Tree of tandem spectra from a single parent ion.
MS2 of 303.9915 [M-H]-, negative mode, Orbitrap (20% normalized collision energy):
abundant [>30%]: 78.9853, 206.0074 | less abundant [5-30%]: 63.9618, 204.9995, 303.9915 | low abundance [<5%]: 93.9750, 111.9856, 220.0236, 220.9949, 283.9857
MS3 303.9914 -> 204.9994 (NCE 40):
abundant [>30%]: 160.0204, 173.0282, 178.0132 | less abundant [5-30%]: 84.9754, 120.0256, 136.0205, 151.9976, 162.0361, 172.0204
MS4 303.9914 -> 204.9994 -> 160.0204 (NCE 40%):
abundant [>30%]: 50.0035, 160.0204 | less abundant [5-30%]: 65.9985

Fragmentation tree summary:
C11H8F2NO3S2- -(CH4FO2S)-> C10H4FNOS- -(CHS)-> C9H3FNO-
formula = C11H9F2NO3S2
smiles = O=S(C)(=O)Nc1sccc1Oc1ccc(F)cc1F
